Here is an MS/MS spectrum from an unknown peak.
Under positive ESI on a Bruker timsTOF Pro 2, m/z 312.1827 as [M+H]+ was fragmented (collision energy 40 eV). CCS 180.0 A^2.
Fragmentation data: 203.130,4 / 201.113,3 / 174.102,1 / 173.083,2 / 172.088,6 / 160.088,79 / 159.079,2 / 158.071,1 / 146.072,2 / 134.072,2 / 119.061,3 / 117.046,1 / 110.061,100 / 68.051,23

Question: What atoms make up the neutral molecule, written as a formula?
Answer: C17H21N5O
Question: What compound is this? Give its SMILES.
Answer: c1(C)ccc(C#N)c(N2CCN(Cc3c(C)noc3C)CC2)n1
Question: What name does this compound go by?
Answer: 2-{4-[(3,5-dimethyl-1,2-oxazol-4-yl)methyl]piperazin-1-yl}-6-methylpyridine-3-carbonitrile
